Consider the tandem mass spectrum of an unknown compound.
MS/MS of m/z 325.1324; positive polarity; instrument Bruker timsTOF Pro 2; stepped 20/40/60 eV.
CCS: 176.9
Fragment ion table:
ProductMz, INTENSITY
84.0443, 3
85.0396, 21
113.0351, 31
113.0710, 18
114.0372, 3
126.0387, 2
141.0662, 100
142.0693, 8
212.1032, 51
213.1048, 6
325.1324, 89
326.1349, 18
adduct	[M+H]+
fragments	212.1032 C9H14N3O3+, 141.0662 C6H9N2O2+, 113.0710 C5H9N2O+, 113.0351 C4H5N2O2+, 85.0396 C3H5N2O+
formula	C14H20N4O3S
rdbe	7
groups	imide; tertiary amine; urea; morpholine; thiazole
smiles	Cc1csc(C2CN(CCCN3C(=O)CNC3=O)CCO2)n1
name	3-{3-[2-(4-methyl-1,3-thiazol-2-yl)morpholin-4-yl]propyl}imidazolidine-2,4-dione
